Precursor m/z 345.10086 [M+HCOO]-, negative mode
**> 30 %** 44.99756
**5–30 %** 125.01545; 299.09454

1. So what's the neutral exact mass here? 300.1029
2. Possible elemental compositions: C17H17ClN2O (-0.9 ppm), C15H13FN4O2 (+1.3 ppm), C12H17ClF4N2 (+3.4 ppm); 18 CHNOPSFCl formulas within 5 ppm
3. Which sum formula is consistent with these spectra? C17H17ClN2O
4. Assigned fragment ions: 299.09454 C17H16ClN2O-
5. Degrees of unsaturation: 10
6. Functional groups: amide, benzene ring, pyridine, aryl chloride
7. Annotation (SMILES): O=C(Cc1ccc(Cl)cc1)NCc1cncc(C2CC2)c1
8. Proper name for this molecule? 2-(4-chlorophenyl)-N-[(5-cyclopropylpyridin-3-yl)methyl]acetamide
9. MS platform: Orbitrap ID-X
10. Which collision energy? NCE 15%
